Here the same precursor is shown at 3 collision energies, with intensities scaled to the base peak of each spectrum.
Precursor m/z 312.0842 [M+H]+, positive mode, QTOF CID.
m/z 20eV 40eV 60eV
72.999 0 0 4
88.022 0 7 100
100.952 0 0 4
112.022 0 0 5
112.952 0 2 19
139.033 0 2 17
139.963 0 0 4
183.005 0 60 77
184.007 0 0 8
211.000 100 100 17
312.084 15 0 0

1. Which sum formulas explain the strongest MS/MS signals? 211.000 C8H7N2OS2+; 183.005 C7H7N2S2+
2. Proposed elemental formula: C13H17N3O2S2
3. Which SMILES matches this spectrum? CN(C)c1nc2sc(C(=O)NC3CCCOC3)cc2s1
